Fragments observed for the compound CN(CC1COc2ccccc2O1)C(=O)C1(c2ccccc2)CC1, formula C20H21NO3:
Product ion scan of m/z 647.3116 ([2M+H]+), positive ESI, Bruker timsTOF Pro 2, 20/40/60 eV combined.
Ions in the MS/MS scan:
117.070	413	C9H9+
145.064	65
147.042	42
148.114	30	C10H14N+
324.160	999	C20H22NO3+
CCS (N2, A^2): 243.6
